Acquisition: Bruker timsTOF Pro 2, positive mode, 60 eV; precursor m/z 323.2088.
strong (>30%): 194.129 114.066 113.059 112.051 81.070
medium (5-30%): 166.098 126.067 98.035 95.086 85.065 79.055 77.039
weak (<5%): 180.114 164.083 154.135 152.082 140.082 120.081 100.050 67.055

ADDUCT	[M+H]+
FORMULA	C16H26N4O3
SMILES	Cn1c(CC2CCCCC2NC(=O)C2CCOCC2)n[nH]c1=O
